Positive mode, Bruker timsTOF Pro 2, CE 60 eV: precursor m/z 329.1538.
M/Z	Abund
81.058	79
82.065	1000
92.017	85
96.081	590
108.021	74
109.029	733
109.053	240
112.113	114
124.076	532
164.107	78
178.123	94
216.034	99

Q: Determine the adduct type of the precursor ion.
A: [M+H]+
Q: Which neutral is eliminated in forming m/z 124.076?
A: C8H15NO3S
Q: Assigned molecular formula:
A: C15H24N2O4S
Q: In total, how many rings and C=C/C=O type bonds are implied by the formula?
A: 5
Q: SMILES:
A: CCC1CCCN(C(=O)c2cc(S(=O)(=O)N(C)C)oc2C)C1
Q: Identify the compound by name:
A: 4-(3-ethylpiperidine-1-carbonyl)-N,N,5-trimethylfuran-2-sulfonamide
